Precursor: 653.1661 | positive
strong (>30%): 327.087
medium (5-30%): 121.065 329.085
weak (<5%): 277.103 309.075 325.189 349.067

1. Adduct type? [2M+H]+
2. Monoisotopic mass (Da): 326.0788
3. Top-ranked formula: C16H16F2O3S
4. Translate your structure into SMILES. c1(CS(=O)Cc2cccc(OC)c2)cccc(OC(F)F)c1
5. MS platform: Bruker timsTOF Pro 2
6. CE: 20 eV
7. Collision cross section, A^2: 241.2
